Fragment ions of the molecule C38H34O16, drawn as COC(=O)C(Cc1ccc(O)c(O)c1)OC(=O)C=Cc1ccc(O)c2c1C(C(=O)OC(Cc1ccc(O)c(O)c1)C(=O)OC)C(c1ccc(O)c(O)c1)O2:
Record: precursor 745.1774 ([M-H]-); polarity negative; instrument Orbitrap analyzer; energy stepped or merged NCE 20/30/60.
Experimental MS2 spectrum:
(533.108,519) = C28H21O11-
(339.050,679) = C18H11O7-
(321.040,779) = C18H9O6-
(295.060,331) = C17H11O5-
(277.050,363) = C17H9O4-
(185.023,543) = C11H5O3-
(159.044,445) = C10H7O2-
(109.029,999) = C6H5O2-
